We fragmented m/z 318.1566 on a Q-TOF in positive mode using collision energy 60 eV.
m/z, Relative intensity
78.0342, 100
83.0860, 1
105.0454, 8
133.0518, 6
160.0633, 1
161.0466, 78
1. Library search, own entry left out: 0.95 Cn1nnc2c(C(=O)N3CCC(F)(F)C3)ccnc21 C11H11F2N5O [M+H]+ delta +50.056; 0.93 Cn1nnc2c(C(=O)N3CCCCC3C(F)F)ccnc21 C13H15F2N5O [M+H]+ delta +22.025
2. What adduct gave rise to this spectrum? [M+H]+
3. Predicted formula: C15H19N5O3
4. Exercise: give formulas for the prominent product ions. 161.0466 C7H5N4O+; 133.0518 C6H5N4+
5. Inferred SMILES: Cn1nnc2c(C(=O)N(CC(=O)O)C3CCCCC3)ccnc21
